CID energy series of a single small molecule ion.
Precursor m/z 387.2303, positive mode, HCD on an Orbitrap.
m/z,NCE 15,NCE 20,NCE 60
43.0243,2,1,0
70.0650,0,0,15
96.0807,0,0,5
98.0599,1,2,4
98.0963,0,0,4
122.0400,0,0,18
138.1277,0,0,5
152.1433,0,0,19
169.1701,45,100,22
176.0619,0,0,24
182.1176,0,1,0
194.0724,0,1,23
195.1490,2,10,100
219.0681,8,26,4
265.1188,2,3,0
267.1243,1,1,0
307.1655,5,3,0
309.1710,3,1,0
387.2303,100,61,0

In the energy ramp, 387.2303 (C20H28FN6O+) starts as the base peak and 195.1490 (C11H19N2O+) ends as it.
What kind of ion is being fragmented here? [M+H]+. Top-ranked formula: C20H27FN6O. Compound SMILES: CN1CCC(C2CCN(C(=O)NCc3nc(-c4ccc(F)cc4)n[nH]3)C2)CC1.
